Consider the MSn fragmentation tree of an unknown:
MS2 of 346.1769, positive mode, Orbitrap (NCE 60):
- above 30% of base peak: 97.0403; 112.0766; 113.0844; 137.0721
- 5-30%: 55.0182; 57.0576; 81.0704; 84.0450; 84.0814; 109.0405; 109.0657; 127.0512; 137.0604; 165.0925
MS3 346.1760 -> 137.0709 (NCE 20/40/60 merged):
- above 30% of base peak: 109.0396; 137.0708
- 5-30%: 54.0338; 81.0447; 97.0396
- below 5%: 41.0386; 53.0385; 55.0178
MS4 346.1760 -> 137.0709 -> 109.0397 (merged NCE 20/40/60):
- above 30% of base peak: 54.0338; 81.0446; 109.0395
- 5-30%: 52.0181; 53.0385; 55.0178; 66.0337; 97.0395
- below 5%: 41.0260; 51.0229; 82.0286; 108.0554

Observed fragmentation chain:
C18H24N3O4+ -(C11H15NO3)-> C7H9N2O+ -(C2H4)-> C5H5N2O+
Which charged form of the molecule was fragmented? [M+H]+. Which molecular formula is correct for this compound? C18H23N3O4. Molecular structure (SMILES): O=c1cccnn1CCCNC(=O)C(C)Oc1ccc(OCC)cc1.
